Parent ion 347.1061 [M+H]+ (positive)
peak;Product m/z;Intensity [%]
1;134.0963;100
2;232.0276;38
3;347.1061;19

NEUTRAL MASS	346.0987
FORMULA	C17H18N2O4S
PRECURSOR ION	C17H19N2O4S+
SMILES	CCS(=O)(=O)c1c[nH]c(=O)c(C(=O)N2CCCc3ccccc32)c1
INSTRUMENT	Orbitrap ID-X
COLLISION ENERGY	20% (normalized)
